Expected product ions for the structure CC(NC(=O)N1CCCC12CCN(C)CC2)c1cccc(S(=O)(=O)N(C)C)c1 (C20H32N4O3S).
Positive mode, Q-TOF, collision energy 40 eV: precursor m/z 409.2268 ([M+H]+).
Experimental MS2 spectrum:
	95.086 [0.106] "C7H11+"
	112.113 [0.190] "C7H14N+"
	124.113 [0.029] "C8H14N+"
	138.128 [0.104] "C9H16N+"
	155.155 [1.000] "C9H19N2+"
	169.032 [0.023] "C8H9O2S+"
	181.134 [0.045] "C10H17N2O+"
	212.074 [0.034] "C10H14NO2S+"
	255.080 [0.042] "C11H15N2O3S+"
	409.227 [0.024] "C20H33N4O3S+"
Collision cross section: 192.1
